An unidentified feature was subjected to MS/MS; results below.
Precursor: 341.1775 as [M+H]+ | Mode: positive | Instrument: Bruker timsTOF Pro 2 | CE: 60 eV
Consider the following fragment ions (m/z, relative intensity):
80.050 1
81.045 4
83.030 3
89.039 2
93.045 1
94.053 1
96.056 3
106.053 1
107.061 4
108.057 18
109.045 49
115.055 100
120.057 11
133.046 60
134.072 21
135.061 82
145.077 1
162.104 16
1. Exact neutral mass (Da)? 340.1699
2. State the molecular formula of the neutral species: C19H21FN4O
3. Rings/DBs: 11
4. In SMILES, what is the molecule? O=C(NC1CCCN(c2cccnn2)C1)C1(c2ccccc2F)CC1
